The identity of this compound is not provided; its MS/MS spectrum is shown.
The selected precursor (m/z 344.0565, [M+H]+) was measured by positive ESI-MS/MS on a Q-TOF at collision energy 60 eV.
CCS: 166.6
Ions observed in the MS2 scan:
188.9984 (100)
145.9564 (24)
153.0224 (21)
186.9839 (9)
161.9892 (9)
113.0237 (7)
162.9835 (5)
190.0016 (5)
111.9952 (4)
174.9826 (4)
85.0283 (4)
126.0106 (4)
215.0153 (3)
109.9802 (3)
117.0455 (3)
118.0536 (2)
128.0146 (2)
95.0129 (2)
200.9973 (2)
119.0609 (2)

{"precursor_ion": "C14H16Cl2N3O3+", "formula": "C14H15Cl2N3O3", "rdbe": "8", "groups": "carboxylic acid; amide; aniline nitrogen; pyridine; piperazine; aryl chloride", "smiles": "O=C(O)C1CC1C(=O)N1CCN(c2ncc(Cl)cc2Cl)CC1", "name": "2-[4-(3,5-dichloropyridin-2-yl)piperazine-1-carbonyl]cyclopropane-1-carboxylic acid"}
